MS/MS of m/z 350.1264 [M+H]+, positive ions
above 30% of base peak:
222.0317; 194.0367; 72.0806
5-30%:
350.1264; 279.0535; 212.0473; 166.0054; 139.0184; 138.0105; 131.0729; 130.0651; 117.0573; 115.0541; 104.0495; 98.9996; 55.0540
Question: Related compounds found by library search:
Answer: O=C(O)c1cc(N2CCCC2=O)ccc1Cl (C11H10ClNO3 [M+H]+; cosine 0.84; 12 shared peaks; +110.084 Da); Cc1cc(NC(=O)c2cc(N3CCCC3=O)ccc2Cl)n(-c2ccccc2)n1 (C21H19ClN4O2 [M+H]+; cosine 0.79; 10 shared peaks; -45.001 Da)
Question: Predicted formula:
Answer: C17H20ClN3O3
Question: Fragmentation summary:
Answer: 222.0317 C11H9ClNO2+; 194.0367 C10H9ClNO+; 166.0054 C8H5ClNO+; 138.0105 C7H5ClN+; 72.0806 C4H10N+
Question: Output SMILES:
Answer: c1c(N2CCCC2=O)ccc(Cl)c1C(=O)N1CC(=O)NCC1(C)C
Question: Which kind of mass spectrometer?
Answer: Orbitrap ID-X, MSn scans merged into one pseudo-MS2
Question: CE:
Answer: NCE 20/30/40/60 merged
